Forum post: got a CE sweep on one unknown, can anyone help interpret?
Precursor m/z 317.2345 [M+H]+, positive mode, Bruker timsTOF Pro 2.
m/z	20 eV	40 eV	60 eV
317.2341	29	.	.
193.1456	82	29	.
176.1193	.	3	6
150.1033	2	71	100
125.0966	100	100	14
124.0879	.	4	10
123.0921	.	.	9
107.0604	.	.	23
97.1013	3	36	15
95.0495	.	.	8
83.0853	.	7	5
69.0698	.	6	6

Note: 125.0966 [C8H13O+] is the top peak at low CE, replaced by 150.1033 [C8H12N3+] once the energy is high.
FRAGMENTS: 193.1456 C10H17N4+; 150.1033 C8H12N3+; 125.0966 C8H13O+; 107.0604 C6H7N2+; 97.1013 C7H13+
FORMULA: C18H28N4O
NAME: 4,6-dimethyl-2-[4-(2,2,3,3-tetramethylcyclopropanecarbonyl)piperazin-1-yl]pyrimidine
SMILES: Cc1cc(C)nc(N2CCN(C(=O)C3C(C)(C)C3(C)C)CC2)n1
